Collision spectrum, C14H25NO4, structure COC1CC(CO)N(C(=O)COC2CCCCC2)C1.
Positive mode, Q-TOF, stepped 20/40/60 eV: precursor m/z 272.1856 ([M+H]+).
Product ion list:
67.042, 2%
80.050, 4%
82.065, 29%
83.086, 8%
100.076, 13%
114.092, 41%
132.066, 2%
132.102, 6%
140.071, 3%
172.097, 49%
190.108, 100%
272.187, 8%
